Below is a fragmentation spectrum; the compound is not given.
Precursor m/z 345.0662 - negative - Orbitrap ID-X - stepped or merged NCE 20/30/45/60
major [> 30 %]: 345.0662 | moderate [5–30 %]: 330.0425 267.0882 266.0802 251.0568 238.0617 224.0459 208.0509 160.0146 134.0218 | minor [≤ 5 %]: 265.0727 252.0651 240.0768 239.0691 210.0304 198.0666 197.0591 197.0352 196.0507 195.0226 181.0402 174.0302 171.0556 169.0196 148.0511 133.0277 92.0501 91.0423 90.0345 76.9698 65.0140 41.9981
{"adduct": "[M-H]-", "neutral_losses": "CH3 (a methyl radical) to 330.0425", "formula": "C15H14N4O4S", "rdbe": "11", "smiles": "Cc1noc2ncc(NC(=O)c3cccc(NS(C)(=O)=O)c3)cc12"}
